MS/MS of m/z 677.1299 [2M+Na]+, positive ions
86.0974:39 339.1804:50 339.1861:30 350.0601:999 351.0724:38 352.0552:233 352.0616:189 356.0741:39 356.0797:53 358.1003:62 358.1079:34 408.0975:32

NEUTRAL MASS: 327.0696
FORMULA: C15H18ClNO3S
RDBE: 7
GROUPS: ester; amide; methoxy; thioether; benzene ring; aryl chloride
SMILES: COC(=O)CCC(=O)N1CCSCC1c1ccc(Cl)cc1
INSTRUMENT: Bruker timsTOF Pro 2
COLLISION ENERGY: 40 eV
CCS: 246.2
